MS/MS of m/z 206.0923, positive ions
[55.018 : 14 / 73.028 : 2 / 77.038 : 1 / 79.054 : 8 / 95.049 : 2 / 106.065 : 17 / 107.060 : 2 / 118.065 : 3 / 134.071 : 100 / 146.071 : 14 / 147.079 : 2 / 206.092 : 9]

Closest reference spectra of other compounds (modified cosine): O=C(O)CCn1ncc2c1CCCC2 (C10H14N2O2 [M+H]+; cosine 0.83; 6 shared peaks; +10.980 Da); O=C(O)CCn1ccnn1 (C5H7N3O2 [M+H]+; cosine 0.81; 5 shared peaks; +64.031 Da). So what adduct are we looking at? [M+H]+. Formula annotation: C10H11N3O2. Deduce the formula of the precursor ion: C10H12N3O2+. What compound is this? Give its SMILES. c12cc(C)cnc1nn(CCC(=O)O)c2. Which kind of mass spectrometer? Orbitrap ID-X. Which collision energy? NCE 45%.
